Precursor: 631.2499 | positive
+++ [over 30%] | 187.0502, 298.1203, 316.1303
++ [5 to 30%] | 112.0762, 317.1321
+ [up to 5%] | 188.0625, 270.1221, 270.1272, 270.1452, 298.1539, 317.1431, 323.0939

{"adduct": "[2M+H]+", "formula": "C16H17N3O4", "fragments": "316.1303 C16H18N3O4+, 298.1203 C16H16N3O3+, 187.0502 C10H7N2O2+, 112.0762 C6H10NO+", "rdbe": "10", "groups": "carboxylic acid, amide, benzene ring, piperidine", "smiles": "C1CCN(C(=O)c2cccc(-c3noc(C)n3)c2)CC1C(=O)O", "instrument": "Bruker timsTOF Pro 2", "collision_energy": "40 eV", "ccs": "230.5"}
